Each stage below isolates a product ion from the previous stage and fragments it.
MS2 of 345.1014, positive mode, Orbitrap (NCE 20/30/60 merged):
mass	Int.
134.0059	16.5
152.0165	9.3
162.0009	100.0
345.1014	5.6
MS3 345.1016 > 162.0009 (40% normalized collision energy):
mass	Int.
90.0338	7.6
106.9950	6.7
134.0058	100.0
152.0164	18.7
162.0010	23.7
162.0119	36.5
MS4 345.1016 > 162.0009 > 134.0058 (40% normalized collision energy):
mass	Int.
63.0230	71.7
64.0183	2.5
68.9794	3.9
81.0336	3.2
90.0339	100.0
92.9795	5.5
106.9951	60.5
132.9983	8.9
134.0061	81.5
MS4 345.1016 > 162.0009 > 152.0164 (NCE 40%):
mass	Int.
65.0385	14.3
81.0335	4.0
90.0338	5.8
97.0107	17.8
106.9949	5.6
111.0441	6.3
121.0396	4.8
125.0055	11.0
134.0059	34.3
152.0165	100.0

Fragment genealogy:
C16H17N4O3S+ -(C8H13N3O2)-> C8H4NOS+ -(CO)-> C7H4NS+
Q: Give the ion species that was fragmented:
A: [M+H]+
Q: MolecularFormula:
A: C16H16N4O3S
Q: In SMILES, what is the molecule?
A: CN1C(=O)NC2(CCN(C(=O)c3ccc4ncsc4c3)CC2)C1=O
